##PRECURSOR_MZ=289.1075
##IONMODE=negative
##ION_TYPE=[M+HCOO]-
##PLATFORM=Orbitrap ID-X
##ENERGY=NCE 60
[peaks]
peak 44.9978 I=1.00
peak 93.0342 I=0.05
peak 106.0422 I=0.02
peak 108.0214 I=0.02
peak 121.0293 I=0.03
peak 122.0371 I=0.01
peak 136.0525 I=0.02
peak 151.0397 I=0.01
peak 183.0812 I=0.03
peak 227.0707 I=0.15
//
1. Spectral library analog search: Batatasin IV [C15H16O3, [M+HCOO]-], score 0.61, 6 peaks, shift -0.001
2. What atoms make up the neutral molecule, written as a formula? C15H16O3
3. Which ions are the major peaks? 227.0707 C14H11O3-; 121.0293 C7H5O2-; 93.0342 C6H5O-
4. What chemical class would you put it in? Phenylpropanoids and polyketides / Stilbenes
5. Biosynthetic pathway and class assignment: Shikimates and Phenylpropanoids > Stilbenoids
6. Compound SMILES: COc1cc(O)cc(CCc2cccc(O)c2)c1
7. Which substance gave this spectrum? batatasin III
8. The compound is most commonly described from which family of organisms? Orchidaceae
